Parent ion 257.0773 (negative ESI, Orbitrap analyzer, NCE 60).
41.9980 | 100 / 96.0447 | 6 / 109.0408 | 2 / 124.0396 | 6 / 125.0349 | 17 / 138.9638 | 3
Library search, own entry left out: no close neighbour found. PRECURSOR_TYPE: [M-H]-. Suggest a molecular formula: C10H14N2O6. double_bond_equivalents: 5. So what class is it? Nucleosides, nucleotides, and analogues / Pyrimidine nucleosides. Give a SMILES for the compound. Cc1cn(C2OC(CO)C(O)C2O)c(=O)[nH]c1=O. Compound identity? 5-Methyluridine.
